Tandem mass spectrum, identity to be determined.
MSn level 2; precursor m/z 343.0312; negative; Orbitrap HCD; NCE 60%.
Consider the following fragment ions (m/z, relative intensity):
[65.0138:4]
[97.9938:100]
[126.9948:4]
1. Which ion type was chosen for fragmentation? [M-H]-
2. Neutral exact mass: 344.0386
3. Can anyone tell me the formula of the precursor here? C17H12ClN2O2S-
4. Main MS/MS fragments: 97.9938 C3H2N2S-
5. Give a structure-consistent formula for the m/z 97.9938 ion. C3H2N2S-
6. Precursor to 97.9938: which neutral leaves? C14H10ClO2
7. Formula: C17H13ClN2O2S
8. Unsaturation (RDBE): 12
9. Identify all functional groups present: amide, benzene ring, thiazole, aryl chloride
10. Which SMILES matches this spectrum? O=C(Nc1nccs1)c1ccc(COc2ccc(Cl)cc2)cc1
